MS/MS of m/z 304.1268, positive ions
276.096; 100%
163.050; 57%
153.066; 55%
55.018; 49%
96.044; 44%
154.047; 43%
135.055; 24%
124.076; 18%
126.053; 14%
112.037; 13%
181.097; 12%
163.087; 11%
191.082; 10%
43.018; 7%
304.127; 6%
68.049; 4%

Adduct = [M+H]+
Neutral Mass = 303.1195
Formula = C13H16F3N3O2
Fragments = 276.096 C11H13F3N3O2+, 163.050 C8H7N2O2+, 154.047 C5H7F3NO+, 135.055 C7H7N2O+, 55.018 C3H3O+
Smiles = CN(CC(F)(F)F)C(=O)Cn1cnc(C2CCC2)cc1=O
Instrument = Orbitrap ID-X
Collision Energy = 45% (normalized)
